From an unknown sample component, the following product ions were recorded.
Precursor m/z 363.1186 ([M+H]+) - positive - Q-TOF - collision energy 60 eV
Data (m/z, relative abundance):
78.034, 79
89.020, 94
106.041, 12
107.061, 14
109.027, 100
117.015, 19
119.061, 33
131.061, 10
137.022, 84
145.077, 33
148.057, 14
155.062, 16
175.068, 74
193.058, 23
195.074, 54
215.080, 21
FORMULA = C16H13F3N6O
SMILES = FC(F)(F)C1(c2nc(-c3cnccn3)no2)CCN(c2ccccn2)C1
